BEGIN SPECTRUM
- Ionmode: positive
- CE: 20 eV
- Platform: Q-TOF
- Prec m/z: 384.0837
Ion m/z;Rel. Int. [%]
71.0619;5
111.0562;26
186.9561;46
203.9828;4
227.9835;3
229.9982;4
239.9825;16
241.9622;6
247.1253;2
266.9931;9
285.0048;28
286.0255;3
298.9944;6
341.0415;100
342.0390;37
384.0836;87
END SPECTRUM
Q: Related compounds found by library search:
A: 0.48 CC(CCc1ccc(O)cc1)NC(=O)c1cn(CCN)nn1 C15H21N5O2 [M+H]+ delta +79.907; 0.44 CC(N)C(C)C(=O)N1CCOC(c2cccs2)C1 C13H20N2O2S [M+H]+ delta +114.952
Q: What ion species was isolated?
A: [M+H]+
Q: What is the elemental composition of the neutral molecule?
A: C15H19BrFN5O
Q: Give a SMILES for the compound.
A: CC(C)N(Cc1cc(Br)ccc1F)C(=O)c1cn(CCN)nn1
Q: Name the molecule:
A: 1-(2-aminoethyl)-N-[(5-bromo-2-fluorophenyl)methyl]-N-(propan-2-yl)-1H-1,2,3-triazole-4-carboxamide
